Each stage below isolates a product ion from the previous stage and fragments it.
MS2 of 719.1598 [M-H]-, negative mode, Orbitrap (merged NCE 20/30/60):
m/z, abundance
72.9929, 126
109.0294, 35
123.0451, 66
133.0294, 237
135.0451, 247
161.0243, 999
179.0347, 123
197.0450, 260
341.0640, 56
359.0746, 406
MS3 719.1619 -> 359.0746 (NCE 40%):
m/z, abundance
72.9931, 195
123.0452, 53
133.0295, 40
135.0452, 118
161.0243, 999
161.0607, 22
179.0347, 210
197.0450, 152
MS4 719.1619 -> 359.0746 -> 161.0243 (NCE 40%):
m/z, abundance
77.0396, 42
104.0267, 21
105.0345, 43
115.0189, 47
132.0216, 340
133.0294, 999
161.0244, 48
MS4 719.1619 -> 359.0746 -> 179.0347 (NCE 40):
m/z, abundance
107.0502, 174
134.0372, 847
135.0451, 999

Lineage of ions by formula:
C36H31O16- -(C18H16O8)-> C18H15O8- -(C9H10O5)-> C9H5O3-
C36H31O16- -(C18H16O8)-> C18H15O8- -(C9H8O4)-> C9H7O4-
So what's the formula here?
C36H32O16
Can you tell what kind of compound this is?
Lignans, neolignans and related compounds > Cyclobutane lignans
NP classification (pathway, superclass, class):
Shikimates and Phenylpropanoids > Lignans
Please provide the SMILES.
O=C(O)C(Cc1ccc(O)c(O)c1)OC(=O)C1C(C(=O)OC(Cc2ccc(O)c(O)c2)C(=O)O)C(c2ccc(O)c(O)c2)C1c1ccc(O)c(O)c1
Annotated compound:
Sagerinic acid
